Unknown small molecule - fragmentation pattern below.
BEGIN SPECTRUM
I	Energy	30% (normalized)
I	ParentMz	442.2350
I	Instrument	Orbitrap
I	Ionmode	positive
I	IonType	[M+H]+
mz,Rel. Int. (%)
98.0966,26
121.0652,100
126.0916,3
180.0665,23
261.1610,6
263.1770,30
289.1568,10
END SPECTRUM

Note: [M+H]+ assumed; M = 442.2350 - 1.0073 = 441.2277 Da.
My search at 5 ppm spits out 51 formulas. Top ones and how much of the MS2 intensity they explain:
C21H32FN3O6 +0.5 ppm, 100%
C22H36NO6P -0.7 ppm, 100%
C17H31N9O3S +1.5 ppm, 100%
C24H31N3O5 +3.1 ppm, 100%
Equal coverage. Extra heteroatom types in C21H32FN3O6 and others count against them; C24H31N3O5 stands (+3.1 ppm, RDBE 11).
Sub-formulas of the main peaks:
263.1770 C15H23N2O2+, loss of C9H9NO3
261.1610 C15H21N2O2+, loss of C9H11NO3
180.0665 C9H10NO3+, loss of C15H22N2O2
121.0652 C8H9O+, loss of C16H23N3O4
98.0966 C6H12N+, loss of C18H20N2O5
Identity: N1-(3,5-DIMETHOXYPHENYL)-N3-[(3-METHOXYPHENYL)METHYL]-3-METHYLPIPERIDINE-1,3-DICARBOXAMIDE, C24H31N3O5, structure COc1cccc(CNC(=O)C2(C)CCCN(C(=O)Nc3cc(OC)cc(OC)c3)C2)c1.
